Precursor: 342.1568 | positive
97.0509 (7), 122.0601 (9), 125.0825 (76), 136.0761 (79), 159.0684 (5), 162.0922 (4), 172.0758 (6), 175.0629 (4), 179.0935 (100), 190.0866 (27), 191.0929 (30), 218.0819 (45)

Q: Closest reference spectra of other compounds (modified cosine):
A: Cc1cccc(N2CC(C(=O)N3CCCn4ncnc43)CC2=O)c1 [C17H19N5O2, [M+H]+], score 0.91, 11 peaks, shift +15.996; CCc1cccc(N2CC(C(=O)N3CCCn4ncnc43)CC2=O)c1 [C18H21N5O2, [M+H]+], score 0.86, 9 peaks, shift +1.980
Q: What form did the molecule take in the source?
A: [M+H]+
Q: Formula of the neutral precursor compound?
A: C17H19N5O3
Q: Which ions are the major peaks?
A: 179.0935 C8H11N4O+, 136.0761 C8H10NO+, 125.0825 C5H9N4+
Q: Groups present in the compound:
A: amide, lactam, methoxy, benzene ring
Q: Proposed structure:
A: COc1ccc(N2CC(C(=O)N3CCCn4ncnc43)CC2=O)cc1
Q: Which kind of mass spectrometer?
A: Bruker timsTOF Pro 2
Q: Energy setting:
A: 40 eV
Q: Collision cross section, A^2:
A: 184.1
